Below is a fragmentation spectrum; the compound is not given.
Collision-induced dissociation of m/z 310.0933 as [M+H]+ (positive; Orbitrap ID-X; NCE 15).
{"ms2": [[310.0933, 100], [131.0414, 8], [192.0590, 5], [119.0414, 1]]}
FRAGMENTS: 192.0590 C9H10N3S+, 131.0414 C5H5F2N2+
FORMULA: C13H13F2N5S
SMILES: c1(C)c(C)sc2ncnc(NCc3nccn3C(F)F)c12
